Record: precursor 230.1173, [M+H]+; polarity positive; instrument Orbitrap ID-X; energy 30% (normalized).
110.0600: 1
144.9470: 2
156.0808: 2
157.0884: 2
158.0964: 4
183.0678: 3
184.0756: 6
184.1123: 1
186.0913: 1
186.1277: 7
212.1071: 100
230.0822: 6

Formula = C14H15NO2
Fragments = 212.1071 C14H14NO+; 186.1277 C13H16N+; 184.0756 C12H10NO+
Groups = carboxylic acid, benzene ring
Smiles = Cc1c(C(=O)O)c(-c2ccccc2)cn1CC
Name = 1-Ethyl-2-methyl-4-phenyl-1H-pyrrole-3-carboxylic acid
